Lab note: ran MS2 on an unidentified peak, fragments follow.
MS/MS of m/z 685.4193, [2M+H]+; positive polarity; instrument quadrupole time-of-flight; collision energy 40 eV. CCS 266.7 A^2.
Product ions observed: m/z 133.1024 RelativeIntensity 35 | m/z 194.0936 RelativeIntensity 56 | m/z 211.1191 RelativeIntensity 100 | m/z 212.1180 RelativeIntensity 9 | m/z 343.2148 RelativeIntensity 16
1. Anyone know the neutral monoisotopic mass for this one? 342.2056
2. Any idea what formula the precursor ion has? C38H53N8O4+
3. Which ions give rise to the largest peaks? 343.2148 C19H27N4O2+, 211.1191 C9H15N4O2+, 194.0936 C9H12N3O2+, 133.1024 C10H13+
4. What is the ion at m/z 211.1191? C9H15N4O2+
5. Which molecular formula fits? C19H26N4O2
6. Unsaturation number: 9
7. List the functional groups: urea, benzene ring, piperidine
8. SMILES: Cc1cc(C)cc(C(C)NC(=O)N2CCC(c3nc(C)no3)CC2)c1
